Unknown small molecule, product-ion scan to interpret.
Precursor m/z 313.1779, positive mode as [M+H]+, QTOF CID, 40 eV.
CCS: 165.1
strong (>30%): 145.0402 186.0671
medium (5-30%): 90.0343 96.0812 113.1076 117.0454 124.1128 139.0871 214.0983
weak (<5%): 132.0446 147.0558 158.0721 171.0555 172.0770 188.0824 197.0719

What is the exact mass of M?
312.1699
Looking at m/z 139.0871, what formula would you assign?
C7H11N2O+
From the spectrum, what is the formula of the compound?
C16H20N6O
Unsaturation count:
10
Connectivity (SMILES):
O=C(c1ccccc1-n1cnnn1)N1CCC(N2CCCC2)C1
